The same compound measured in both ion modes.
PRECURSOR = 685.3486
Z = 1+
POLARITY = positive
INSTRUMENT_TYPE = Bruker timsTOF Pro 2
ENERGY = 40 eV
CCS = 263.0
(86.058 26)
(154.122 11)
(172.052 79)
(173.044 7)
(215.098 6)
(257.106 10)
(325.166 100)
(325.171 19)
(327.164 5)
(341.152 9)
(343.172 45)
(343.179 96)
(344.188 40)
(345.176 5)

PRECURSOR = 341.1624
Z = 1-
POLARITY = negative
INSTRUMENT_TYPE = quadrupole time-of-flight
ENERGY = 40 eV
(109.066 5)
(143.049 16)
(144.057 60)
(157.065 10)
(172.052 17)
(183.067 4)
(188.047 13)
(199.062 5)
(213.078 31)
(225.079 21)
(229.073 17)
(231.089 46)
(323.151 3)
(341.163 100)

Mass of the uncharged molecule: 342.1707 from 685.3486 as [2M+H]+; 342.1697 from 341.1624 as [M-H]-.
- Formula: C18H22N4O3
- What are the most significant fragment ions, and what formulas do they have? from the [2M+H]+ precursor, 325.166 C18H21N4O2+, 172.052 C9H6N3O+, 154.122 C9H16NO+, 86.058 C4H8NO+
- Structure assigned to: 2-{4-[4-(1H-1,2,4-triazol-5-yl)benzoyl]morpholin-3-yl}cyclopentan-1-ol
- Give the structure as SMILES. O=C(c1ccc(-c2ncn[nH]2)cc1)N1CCOCC1C1CCCC1O
